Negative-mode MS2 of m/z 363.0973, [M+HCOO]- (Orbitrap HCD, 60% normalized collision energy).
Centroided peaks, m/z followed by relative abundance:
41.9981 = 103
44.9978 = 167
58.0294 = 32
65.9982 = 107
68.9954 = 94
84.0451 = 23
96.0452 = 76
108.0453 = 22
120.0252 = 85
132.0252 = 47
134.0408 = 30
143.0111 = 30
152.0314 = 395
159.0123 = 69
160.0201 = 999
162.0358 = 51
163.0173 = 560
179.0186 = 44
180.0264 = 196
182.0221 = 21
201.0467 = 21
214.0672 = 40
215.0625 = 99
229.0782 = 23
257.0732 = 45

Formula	C14H14F4N2O2
Smiles	O=C1CCCC(C(=O)NCc2ccc(F)cc2C(F)(F)F)N1
